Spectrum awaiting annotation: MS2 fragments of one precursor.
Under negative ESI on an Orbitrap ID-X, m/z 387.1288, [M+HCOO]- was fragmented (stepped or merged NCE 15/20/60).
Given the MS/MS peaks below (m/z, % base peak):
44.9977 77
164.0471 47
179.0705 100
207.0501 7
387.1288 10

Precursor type [M+HCOO]-; M(neutral) = 387.1288 - 44.9982 = 342.1306 Da.
Exam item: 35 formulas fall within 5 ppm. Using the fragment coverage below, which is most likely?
C15H17F3N4O2 +0.7 ppm, 100%
C13H14N10O2 +1.4 ppm, 100%
C16H22O8 -2.5 ppm, 100%
Candidate C16H22O8 preferred (-2.5 ppm, RDBE 6); candidates such as C13H14N10O2 achieve the same coverage only with more heteroatom kinds.
Interpretation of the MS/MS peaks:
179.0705 C10H11O3-, loss of C7H12O7
164.0471 C9H8O3-, loss of C8H15O7
44.9977 CHO2-, loss of C16H22O8
Substructure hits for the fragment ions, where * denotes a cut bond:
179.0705 *Oc1ccc(C(=O)CC)cc1OC
These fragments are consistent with Praeroside, C16H22O8 (c1cc(C(=O)CC)cc(OC)c1OC1OC(CO)C(O)C(O)C1O).
